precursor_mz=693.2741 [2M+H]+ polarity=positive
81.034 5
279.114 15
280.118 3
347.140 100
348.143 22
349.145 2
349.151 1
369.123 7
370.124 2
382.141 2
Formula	C18H19FN2O4
Fragments	347.140 C18H20FN2O4+, 279.114 C14H16FN2O3+, 81.034 C5H5O+
Smiles	O=C(NCCOc1ccc(F)cc1)C1CC(=O)N(Cc2ccco2)C1
Instrument	Bruker timsTOF Pro 2
Collision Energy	20 eV
Ccs	256.0
